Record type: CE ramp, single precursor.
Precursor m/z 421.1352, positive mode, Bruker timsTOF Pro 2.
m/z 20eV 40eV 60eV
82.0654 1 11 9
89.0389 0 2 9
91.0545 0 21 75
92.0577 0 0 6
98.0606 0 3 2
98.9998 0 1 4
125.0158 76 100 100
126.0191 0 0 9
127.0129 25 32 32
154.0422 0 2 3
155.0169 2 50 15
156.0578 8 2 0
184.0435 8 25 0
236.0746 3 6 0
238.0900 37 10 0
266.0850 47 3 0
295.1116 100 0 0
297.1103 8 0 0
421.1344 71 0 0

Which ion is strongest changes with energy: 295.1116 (C14H19N2O3S+) at the low end, 125.0158 (C7H6Cl+) at the high end.
{"adduct": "[M+H]+", "fragments": "295.1116 C14H19N2O3S+; 266.0850 C13H16NO3S+; 238.0900 C12H16NO2S+; 184.0435 C8H10NO2S+; 155.0169 C7H7O2S+; 125.0158 C7H6Cl+; 91.0545 C7H7+; 82.0654 C5H8N+", "formula": "C21H25ClN2O3S", "smiles": "Cc1ccc(S(=O)(=O)N2CCC(C(=O)N(C)Cc3ccc(Cl)cc3)CC2)cc1"}
